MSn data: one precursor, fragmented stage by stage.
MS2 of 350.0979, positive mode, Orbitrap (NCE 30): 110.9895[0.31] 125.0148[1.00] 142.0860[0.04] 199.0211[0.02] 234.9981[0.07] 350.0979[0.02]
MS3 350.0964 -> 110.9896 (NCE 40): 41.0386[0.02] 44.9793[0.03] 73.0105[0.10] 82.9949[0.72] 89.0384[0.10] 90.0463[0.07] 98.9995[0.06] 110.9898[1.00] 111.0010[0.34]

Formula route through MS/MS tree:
C18H21ClNO2S+ -(C13H18ClNO)-> C5H3OS+
Precursor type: [M+H]+. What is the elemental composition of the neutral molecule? C18H20ClNO2S. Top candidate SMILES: O=C(c1ccsc1)N1CCC(COCc2ccc(Cl)cc2)CC1.
